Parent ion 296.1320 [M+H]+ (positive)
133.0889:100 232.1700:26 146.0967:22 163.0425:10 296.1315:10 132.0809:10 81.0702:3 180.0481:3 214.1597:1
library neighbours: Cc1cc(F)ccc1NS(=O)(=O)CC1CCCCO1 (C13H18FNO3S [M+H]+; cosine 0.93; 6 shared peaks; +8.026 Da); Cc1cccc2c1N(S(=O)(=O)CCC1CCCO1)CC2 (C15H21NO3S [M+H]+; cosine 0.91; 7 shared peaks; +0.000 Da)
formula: C15H21NO3S
name: 6-methyl-1-[2-(oxolan-2-yl)ethanesulfonyl]-2,3-dihydro-1H-indole
smiles: Cc1ccc2c(c1)N(S(=O)(=O)CCC1CCCO1)CC2
instrument: Bruker timsTOF Pro 2
collision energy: 20 eV
ccs: 161.9
